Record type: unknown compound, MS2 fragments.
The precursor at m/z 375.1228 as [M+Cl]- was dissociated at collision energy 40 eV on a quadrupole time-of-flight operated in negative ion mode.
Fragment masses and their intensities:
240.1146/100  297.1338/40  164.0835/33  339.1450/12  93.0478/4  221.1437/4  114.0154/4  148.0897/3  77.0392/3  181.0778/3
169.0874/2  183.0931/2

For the [M+Cl]- case the neutral comes to 375.1228 - 34.9694 = 340.1534 Da.
The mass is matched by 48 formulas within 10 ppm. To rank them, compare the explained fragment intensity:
C11H20N10OS -2.4 ppm, 100%
C16H22F2N4S +0.2 ppm, 99%
C9H22FN8O3P -0.7 ppm, 99%
C12H21N8O2P +2.6 ppm, 99%
C18H20N4O3 -0.4 ppm, 98%
Both C18H20N4O3 and C11H20N10OS account for the product ions equally. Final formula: C18H20N4O3 (-0.4 ppm, RDBE 11).
Peak-by-peak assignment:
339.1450 C18H19N4O3-, loss of hydrogen chloride (ClH)
297.1338 C16H17N4O2-, loss of C2H3ClO
240.1146 C14H14N3O-, loss of C4H6ClNO2
181.0778 C12H9N2-, loss of C6H11ClN2O3
164.0835 C8H10N3O-, loss of C10H10ClNO2
77.0392 C6H5-, loss of C12H15ClN4O3
Our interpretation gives 2-acetamido-N-({[phenyl(pyridin-2-yl)methyl]carbamoyl}methyl)acetamide (C18H20N4O3): CC(=O)NCC(=O)NCC(=O)NC(c1ccccc1)c1ccccn1
